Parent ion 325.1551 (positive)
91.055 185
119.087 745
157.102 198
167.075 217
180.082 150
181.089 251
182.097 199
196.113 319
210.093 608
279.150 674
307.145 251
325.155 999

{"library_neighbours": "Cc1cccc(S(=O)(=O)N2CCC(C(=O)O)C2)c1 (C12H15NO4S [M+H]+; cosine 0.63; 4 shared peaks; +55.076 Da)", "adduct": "[M+H]+", "candidate_formulas": "C12H20N8OS (-0.8 ppm), C19H20N2O3 (+1.3 ppm), C11H21F5N2O3 (+1.8 ppm), C18H25ClO3 (-4.3 ppm), C13H25ClN2O5 (+8.1 ppm); 42 CHNOPSFCl formulas within 10 ppm", "formula": "C19H20N2O3", "rdbe": "11", "smiles": "c1(C(=O)N(Cc2ccc(C)c(C)c2)C2CC2)cc(C(=O)O)ccn1", "instrument": "Bruker timsTOF Pro 2", "collision_energy": "20/40/60 eV combined", "ccs": "181.2"}
